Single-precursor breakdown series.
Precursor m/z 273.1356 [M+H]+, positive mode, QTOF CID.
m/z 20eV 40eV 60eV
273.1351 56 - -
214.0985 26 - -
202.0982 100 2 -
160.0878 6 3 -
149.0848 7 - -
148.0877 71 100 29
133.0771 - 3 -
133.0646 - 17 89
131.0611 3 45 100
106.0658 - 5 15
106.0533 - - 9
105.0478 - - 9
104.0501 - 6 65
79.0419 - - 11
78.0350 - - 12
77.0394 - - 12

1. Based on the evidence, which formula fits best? C14H16N4O2
2. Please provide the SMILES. CCc1cccnc1-c1noc(C2CN(C(C)=O)C2)n1
